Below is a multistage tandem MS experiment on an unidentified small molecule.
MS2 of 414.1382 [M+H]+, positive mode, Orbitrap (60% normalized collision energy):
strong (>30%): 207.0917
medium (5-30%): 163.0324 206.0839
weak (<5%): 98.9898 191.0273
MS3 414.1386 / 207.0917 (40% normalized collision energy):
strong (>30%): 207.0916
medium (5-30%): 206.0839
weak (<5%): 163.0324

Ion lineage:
C23H20N5OS+, minus C9H9N3OS gives C14H11N2+
Which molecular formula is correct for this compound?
C23H19N5OS
Structure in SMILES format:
O=C(Cc1csc(-n2cccc2)n1)NC(c1ccccc1)c1nc2ccccc2[nH]1
